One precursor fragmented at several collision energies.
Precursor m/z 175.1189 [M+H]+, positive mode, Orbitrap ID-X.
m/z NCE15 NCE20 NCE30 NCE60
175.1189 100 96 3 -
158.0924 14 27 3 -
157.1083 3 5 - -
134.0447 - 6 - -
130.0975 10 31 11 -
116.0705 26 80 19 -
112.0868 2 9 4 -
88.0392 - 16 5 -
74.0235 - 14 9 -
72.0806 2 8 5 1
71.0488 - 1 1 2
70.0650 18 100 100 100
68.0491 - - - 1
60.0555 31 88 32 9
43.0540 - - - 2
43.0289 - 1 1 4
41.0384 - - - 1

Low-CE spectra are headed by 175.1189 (C6H15N4O2+); high-CE spectra are headed by 70.0650 (C4H8N+).
- What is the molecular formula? C6H14N4O2
- Which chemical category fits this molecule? Organic acids and derivatives > Carboxylic acids and derivatives > Amino acids, peptides, and analogues
- Common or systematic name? Arginine
- SMILES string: NC(N)=NCCCC(N)C(=O)O
